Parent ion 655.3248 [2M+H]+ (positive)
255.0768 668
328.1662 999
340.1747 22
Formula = C18H21N3O3
Fragments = 328.1662 C18H22N3O3+; 255.0768 C14H11N2O3+
Smiles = CCN(CC)C(=O)c1cccc(NC(=O)c2ccc(OC)nc2)c1
Instrument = Bruker timsTOF Pro 2
Collision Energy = 40 eV
Ccs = 253.0
